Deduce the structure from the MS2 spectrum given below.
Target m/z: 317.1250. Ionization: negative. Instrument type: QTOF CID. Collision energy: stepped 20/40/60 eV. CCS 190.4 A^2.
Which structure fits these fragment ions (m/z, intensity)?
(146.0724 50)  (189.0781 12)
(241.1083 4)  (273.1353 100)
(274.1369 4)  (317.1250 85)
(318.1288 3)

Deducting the [M-H]- adduct from the precursor gives 317.1250 + 1.0073 = 318.1323 Da.
Accurate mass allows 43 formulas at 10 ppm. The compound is C15H18N4O4 (-1.7 ppm, 9 rings plus double bonds).
Key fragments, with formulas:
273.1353 C14H17N4O2-, loss of carbon dioxide (CO2)
241.1083 C13H13N4O-, loss of C2H4O3
189.0781 C9H9N4O-, loss of C6H8O3
146.0724 C8H8N3-, loss of C7H9NO4
Parts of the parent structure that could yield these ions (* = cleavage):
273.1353 *C1(OC)CCN(C(=O)c2cnc3c(c2)c(C)nn3C)C1
241.1083 *C1(*)CCN(C(=O)c2cnc3c(c2)c(C)nn3C)C1
189.0781 *N(*)C(=O)c1cnc2c(c1)c(C)nn2C
146.0724 *c1cnc2c(c1)c(C)nn2C
Note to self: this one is n1(C)nc(C)c2cc(C(=O)N3CCC(OC)(C(=O)O)C3)cnc21, C15H18N4O4.
